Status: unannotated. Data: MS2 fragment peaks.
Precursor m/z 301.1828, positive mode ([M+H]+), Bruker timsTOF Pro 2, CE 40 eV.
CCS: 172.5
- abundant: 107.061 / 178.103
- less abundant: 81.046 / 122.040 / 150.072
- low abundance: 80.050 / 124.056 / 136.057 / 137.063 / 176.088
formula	C17H21FN4
smiles	C=Cn1cc(CNC2CCCN(c3ccccc3F)C2)cn1
